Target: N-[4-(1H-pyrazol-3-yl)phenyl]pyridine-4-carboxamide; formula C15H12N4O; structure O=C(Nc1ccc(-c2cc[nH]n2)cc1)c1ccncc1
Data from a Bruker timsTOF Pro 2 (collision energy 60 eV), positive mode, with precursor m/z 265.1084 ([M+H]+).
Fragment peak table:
strong (>30%): 79.042 [C5H5N+]
medium (5-30%): 78.034 [C5H4N+] 96.044 130.065
weak (<5%): 77.039 [C6H5+] 89.038 103.054 116.049
Ion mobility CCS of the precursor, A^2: 169.2
